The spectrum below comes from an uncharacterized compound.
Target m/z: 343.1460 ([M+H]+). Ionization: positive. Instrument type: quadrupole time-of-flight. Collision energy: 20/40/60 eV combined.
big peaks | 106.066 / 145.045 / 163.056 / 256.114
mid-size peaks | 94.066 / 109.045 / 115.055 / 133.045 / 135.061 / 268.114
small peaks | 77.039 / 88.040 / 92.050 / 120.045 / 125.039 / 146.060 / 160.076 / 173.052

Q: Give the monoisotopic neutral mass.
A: 342.1380
Q: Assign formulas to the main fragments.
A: 256.114 C16H15FNO+, 163.056 C10H8FO+, 145.045 C10H6F+, 135.061 C9H8F+, 106.066 C7H8N+
Q: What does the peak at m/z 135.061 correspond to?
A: C9H8F+
Q: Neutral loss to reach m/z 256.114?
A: C3H5NO2
Q: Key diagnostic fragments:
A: 109.045 = fluorobenzyl, 77.039 = phenyl
Q: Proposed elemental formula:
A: C19H19FN2O3
Q: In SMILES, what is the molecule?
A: COC(=O)NCc1ccc(NC(=O)C2CC2c2cccc(F)c2)cc1
